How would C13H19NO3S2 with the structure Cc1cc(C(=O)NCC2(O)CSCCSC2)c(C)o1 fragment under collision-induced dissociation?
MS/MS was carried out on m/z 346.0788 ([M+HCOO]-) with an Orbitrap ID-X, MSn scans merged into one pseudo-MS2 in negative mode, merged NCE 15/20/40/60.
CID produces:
41.998 55 = CNO-
44.998 457
58.996 358 = C2H3S-
138.056 74 = C7H8NO2-
149.097 999
160.052 25
176.072 37 = C10H10NO2-
192.067 25 = C10H10NO3-
194.082 33 = C10H12NO3-
206.118 62
240.070 31 = C11H14NO3S-
300.074 278 = C13H18NO3S2-
